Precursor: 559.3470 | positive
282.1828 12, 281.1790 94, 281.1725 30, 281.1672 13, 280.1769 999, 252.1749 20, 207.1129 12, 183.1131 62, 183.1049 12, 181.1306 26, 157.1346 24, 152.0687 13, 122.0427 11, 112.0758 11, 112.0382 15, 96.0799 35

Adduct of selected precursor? [2M+H]+. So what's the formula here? C13H21N5O2. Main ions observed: 280.1769 C13H22N5O2+, 183.1131 C9H15N2O2+, 96.0799 C6H10N+. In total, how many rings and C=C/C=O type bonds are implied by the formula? 6. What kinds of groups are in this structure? amide; tertiary amine; piperidine; morpholine. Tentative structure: CCn1nncc1C(=O)N1CCOC2CCN(C)CC21. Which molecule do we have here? 1-ethyl-5-{6-methyl-octahydro-2H-pyrido[4,3-b][1,4]oxazine-4-carbonyl}-1H-1,2,3-triazole. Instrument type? Bruker timsTOF Pro 2. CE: stepped 20/40/60 eV. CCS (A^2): 228.9.
